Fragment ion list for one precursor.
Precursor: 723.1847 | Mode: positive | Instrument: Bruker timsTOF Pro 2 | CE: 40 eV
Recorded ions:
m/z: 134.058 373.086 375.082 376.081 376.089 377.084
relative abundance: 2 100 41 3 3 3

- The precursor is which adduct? [2M+Na]+
- Which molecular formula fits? C16H19ClN4OS
- Propose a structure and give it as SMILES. c1ccc(Cl)cc1-c1nnc(SC(C)C(=O)NC2CC2)n1CC
